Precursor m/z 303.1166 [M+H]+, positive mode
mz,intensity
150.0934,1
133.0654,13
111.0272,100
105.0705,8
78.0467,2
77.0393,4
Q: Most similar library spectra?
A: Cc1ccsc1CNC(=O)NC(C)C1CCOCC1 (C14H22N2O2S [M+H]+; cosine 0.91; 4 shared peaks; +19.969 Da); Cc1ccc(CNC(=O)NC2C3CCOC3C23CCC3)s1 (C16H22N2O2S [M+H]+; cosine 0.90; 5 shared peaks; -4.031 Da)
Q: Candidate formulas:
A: C16H18N2O2S (+1.4 ppm), C9H21ClFN4O2P (+6.1 ppm), C10H20F2N2O4S (-6.2 ppm), C9H23N2O5PS (+9.2 ppm), C14H17F3N2S (+9.5 ppm); 49 CHNOPSFCl formulas within 10 ppm
Q: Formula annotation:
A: C16H18N2O2S
Q: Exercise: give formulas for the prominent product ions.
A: 133.0654 C9H9O+, 111.0272 C6H7S+, 105.0705 C8H9+, 77.0393 C6H5+
Q: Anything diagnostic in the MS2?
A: 77.0393 = phenyl
Q: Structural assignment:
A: Cc1ccsc1CNC(=O)NC1COc2ccccc2C1
Q: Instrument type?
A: Bruker timsTOF Pro 2
Q: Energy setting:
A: 40 eV
Q: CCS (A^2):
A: 247.4
